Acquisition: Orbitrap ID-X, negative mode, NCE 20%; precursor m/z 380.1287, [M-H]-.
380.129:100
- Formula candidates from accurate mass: C17H23N3O5S (+0.4 ppm), C20H28ClNS2 (+2.1 ppm), C13H27F3NO4PS (+2.4 ppm); 58 CHNOPSFCl formulas within 5 ppm
- Candidate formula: C17H23N3O5S
- Precursor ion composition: C17H22N3O5S-
